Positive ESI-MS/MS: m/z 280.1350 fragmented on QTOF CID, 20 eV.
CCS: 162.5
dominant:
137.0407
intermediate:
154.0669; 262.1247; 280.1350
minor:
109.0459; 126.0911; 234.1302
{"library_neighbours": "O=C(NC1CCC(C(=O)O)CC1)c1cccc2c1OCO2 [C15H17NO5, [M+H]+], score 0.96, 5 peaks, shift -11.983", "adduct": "[M+H]+", "candidate_formulas": "C8H18FN7OS (-0.1 ppm), C15H18FNO3 (+2.3 ppm), C10H22ClN5S (-2.6 ppm), C13H18ClN5 (+9.5 ppm); 18 CHNOPSFCl formulas within 10 ppm", "formula": "C15H18FNO3", "precursor_ion": "C15H19FNO3+", "fragments": "262.1247 C15H17FNO2+; 154.0669 C8H9FNO+; 137.0407 C8H6FO+", "smiles": "Cc1ccc(F)c(C(=O)NC2CCC(C(=O)O)CC2)c1"}
